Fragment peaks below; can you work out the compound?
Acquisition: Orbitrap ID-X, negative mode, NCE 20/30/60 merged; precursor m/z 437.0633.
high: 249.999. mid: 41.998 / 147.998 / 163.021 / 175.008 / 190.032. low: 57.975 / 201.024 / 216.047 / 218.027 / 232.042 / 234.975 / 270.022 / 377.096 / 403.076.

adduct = [M-H]-
formula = C22H18N2O4S2
smiles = COc1ccc(C2c3sc(=O)[nH]c3SC3C(=O)N(c4ccc(C)cc4)C(=O)C32)cc1
